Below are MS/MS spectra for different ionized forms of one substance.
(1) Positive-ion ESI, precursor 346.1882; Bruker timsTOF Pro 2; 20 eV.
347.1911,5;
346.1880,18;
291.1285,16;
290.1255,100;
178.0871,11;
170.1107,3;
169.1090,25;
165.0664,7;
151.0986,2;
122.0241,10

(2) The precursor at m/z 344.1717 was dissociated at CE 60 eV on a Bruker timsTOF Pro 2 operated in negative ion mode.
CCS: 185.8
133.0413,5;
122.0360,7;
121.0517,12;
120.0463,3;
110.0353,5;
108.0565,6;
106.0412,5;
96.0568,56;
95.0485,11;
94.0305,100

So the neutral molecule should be 345.1809 from 346.1882 as [M+H]+, 345.1790 from 344.1717 as [M-H]-.
Neutral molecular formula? C17H23N5O3. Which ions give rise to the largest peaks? from the [M-H]- precursor, 122.0360 C5H4N3O-; 121.0517 C5H5N4-; 108.0565 C5H6N3-; 96.0568 C4H6N3-; 94.0305 C5H4NO-. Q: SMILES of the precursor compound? Cc1n[nH]c(C2CN(C(=O)c3cccnc3OCC(C)C)CCO2)n1. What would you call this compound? 2-(3-methyl-1H-1,2,4-triazol-5-yl)-4-[2-(2-methylpropoxy)pyridine-3-carbonyl]morpholine.
